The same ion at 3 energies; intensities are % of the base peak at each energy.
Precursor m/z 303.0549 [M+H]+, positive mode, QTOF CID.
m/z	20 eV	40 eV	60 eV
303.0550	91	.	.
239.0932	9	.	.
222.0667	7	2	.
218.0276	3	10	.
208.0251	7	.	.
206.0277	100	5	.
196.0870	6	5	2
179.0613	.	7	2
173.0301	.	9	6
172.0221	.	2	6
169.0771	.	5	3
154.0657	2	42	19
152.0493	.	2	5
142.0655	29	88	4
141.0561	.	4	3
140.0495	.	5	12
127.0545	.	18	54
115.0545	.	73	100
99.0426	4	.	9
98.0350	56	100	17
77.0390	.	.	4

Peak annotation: 206.0277 C10H8NO2S+; 154.0657 C11H8N+; 142.0655 C10H8N+; 140.0495 C10H6N+; 127.0545 C10H7+; 98.0350 C3H4N3O+. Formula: C13H10N4O3S. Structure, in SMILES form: O=c1nc(CN2c3cccc4cccc(c34)S2(=O)=O)[nH][nH]1.
